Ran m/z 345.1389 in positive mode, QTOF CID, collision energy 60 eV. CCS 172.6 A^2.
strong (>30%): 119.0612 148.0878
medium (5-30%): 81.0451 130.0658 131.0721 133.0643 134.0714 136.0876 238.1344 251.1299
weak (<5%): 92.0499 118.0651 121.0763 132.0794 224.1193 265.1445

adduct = [M+H]+
formula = C17H20N4O2S
fragments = 148.0878 C8H10N3+; 130.0658 C9H8N+; 119.0612 C7H7N2+
smiles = CS(=O)(=O)N1CCN(c2ccnc(C3CC3)n2)Cc2ccccc21
